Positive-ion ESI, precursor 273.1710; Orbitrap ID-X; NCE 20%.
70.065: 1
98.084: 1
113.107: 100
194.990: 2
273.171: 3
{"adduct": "[M+H]+", "candidate_formulas": "C15H20N4O (0.0 ppm), C12H21FN4O2 (-4.2 ppm), C14H24O5 (+5.0 ppm); 6 CHNOPSFCl formulas within 5 ppm", "formula": "C15H20N4O", "smiles": "CC1CN(Cc2nc(Cc3ccccc3)no2)CCN1"}
